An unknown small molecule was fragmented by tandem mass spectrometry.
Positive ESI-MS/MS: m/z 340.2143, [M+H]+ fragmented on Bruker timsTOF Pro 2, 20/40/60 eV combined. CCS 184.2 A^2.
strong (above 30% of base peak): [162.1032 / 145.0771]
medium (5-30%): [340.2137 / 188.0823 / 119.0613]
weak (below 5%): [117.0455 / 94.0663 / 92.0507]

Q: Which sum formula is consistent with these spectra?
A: C19H25N5O
Q: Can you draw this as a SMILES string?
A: n12cc(CNC(=O)NC(C)CCc3cccn3C)nc1cccc2C
